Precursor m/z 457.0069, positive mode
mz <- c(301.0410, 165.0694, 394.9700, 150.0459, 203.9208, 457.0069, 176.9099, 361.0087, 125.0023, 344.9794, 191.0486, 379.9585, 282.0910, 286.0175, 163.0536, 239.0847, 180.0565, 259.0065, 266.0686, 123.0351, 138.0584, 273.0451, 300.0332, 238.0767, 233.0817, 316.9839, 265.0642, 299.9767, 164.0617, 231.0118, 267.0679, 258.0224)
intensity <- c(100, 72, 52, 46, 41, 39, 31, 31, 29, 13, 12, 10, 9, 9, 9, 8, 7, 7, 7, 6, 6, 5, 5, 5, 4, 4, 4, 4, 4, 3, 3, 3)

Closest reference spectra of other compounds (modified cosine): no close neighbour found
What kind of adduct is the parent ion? [M+H]+
Neutral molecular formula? C17H15BrClFN4O3
PRECURSOR_FORMULA: C17H16BrClFN4O3+
Based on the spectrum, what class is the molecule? Benzimidazoles
Structure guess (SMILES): Cn1cnc2c(F)c(Nc3ccc(Br)cc3Cl)c(C(=O)NOCCO)cc21
Which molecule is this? Selumetinib
Which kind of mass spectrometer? Orbitrap ID-X, MSn scans merged into one pseudo-MS2
Collision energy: NCE 20/30/40/60 merged
